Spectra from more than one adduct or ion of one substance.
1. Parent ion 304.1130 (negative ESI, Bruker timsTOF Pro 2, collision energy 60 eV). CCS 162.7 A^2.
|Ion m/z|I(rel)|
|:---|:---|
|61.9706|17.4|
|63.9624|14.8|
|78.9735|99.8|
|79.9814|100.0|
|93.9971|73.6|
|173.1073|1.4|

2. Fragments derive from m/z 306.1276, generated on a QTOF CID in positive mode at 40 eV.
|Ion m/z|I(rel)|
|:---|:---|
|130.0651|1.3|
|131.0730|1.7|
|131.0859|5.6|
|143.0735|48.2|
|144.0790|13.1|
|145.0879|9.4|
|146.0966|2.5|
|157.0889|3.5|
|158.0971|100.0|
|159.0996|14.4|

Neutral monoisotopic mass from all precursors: 305.1203 from 304.1130 as [M-H]-; 305.1203 from 306.1276 as [M+H]+.
formula	C15H19N3O2S
fragments	from the [M-H]- precursor, 93.9971 CH4NO2S-, 79.9814 H2NO2S-, 78.9735 HNO2S-, 63.9624 O2S-, 61.9706 NOS-
smiles	Cc1cccc2c(CCNS(=O)(=O)CCCC#N)c[nH]c12
